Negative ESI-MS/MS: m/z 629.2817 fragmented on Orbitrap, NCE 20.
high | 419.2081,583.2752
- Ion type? [M+HCOO]-
- Monoisotopic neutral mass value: 584.2833
- What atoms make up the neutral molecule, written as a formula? C29H44O12
- Main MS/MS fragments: 583.2752 C29H43O12-, 419.2081 C23H31O7-
- List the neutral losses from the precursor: CH2O2 (formic acid from the adduct) to 583.2752
- Is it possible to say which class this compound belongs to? Steroid lactones
- NP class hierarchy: Terpenoids > Steroids
- Title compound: ouabain
- Tentative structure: CC1OC(OC2CC(O)C3(CO)C4C(O)CC5(C)C(C6=CC(=O)OC6)CCC5(O)C4CCC3(O)C2)C(O)C(O)C1O
